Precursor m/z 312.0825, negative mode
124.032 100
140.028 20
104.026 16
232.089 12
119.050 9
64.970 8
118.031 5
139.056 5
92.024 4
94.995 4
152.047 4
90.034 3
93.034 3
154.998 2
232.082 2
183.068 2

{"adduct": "[M-H]-", "neutral_mass": "313.0896", "formula": "C13H16FN3O3S", "precursor_ion": "C13H15FN3O3S-", "smiles": "c1(S(=O)(=O)NCc2ccnn2C)ccc(OC)c(F)c1C", "instrument": "Bruker timsTOF Pro 2", "collision_energy": "60 eV", "ccs": "180.5"}
